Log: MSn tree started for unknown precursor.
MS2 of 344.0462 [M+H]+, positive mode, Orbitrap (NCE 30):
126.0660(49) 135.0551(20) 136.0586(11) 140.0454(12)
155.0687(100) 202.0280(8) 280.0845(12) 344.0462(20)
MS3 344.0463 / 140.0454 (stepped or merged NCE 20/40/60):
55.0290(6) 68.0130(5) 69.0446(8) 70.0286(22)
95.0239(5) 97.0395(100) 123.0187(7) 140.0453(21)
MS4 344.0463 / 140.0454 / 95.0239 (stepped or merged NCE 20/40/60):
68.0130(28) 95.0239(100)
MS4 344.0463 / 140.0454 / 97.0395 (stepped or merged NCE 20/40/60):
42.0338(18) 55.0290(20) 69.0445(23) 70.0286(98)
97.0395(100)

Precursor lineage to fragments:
C13H15ClN3O4S+, minus C8H9ClO2S gives C5H6N3O2+, minus CH3NO gives C4H3N2O+
C13H15ClN3O4S+, minus C8H9ClO2S gives C5H6N3O2+, minus CHNO gives C4H5N2O+
1. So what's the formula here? C13H14ClN3O4S
2. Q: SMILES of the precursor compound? COc1ncc(NS(=O)(=O)Cc2cccc(Cl)c2)c(OC)n1
3. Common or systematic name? 1-(3-chlorophenyl)-N-(2,4-dimethoxypyrimidin-5-yl)methanesulfonamide
